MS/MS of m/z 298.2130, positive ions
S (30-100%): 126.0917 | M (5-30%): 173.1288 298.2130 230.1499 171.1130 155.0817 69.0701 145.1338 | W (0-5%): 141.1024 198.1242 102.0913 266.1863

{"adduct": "[M+H]+", "candidate_formulas": "C8H27N9OS (-0.7 ppm), C15H27N3O3 (+1.6 ppm), C10H28ClN7O (+4.5 ppm), C13H24FN7 (-6.7 ppm), C15H27F4N (-7.5 ppm); 11 CHNOPSFCl formulas within 10 ppm", "formula": "C15H27N3O3", "precursor_ion": "C15H28N3O3+", "groups": "lactam, methoxy, urea", "smiles": "COCCN1CCCN(C(=O)N(C)C2CCCC2)CC1=O", "instrument": "Bruker timsTOF Pro 2", "collision_energy": "20 eV", "ccs": "167.2"}
